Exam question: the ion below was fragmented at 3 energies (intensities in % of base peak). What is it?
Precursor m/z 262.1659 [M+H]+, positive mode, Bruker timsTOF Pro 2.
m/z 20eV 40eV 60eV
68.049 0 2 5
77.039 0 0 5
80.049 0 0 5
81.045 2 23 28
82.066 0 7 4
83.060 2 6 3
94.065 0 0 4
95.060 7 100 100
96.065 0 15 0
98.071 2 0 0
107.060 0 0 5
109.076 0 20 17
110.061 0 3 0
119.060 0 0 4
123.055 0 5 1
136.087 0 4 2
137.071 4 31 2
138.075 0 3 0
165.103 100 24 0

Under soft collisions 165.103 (C9H13N2O+) leads; under hard collisions 95.060 (C5H7N2+) leads.
Q: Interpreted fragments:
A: 165.103 C9H13N2O+; 137.071 C7H9N2O+; 109.076 C6H9N2+; 95.060 C5H7N2+; 81.045 C4H5N2+
Q: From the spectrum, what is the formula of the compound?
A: C13H19N5O
Q: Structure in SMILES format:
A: Cn1cc(C2OCCCC2NCc2cc[nH]n2)cn1
Q: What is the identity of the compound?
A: (2R,3S)-2-(1-methyl-1H-pyrazol-4-yl)-N-[(1H-pyrazol-3-yl)methyl]oxan-3-amine
